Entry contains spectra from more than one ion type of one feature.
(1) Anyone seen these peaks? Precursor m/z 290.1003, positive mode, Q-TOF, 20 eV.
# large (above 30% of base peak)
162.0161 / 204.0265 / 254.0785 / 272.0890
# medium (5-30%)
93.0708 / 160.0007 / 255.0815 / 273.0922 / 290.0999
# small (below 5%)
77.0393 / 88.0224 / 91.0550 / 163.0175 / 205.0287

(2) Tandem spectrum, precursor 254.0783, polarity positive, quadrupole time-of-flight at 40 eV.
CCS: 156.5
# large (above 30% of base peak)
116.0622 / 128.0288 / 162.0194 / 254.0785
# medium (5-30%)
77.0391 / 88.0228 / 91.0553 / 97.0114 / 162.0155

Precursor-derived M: 289.0930 from 290.1003 as [M+H]+; 289.0922 from 254.0783 as [M+H-2H2O]+.
1. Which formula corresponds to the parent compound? C11H19N3O2S2
2. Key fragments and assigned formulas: from the [M+H]+ precursor, 272.0890 C11H18N3OS2+, 254.0785 C11H16N3S2+, 204.0265 C6H10N3OS2+, 162.0161 C4H8N3S2+, 93.0708 C7H9+
3. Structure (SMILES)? CCNc1nnc(SCC(O)CC2(O)CCC2)s1
